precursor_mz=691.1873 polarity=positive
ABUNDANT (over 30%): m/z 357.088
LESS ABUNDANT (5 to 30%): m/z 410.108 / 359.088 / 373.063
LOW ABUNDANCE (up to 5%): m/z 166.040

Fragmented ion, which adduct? [2M+Na]+
Exact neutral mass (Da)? 334.0987
Which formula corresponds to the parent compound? C16H18N2O4S
Peak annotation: 357.088 C16H18N2NaO4S+
MS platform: Bruker timsTOF Pro 2
Energy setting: stepped 20/40/60 eV
CCS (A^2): 249.1
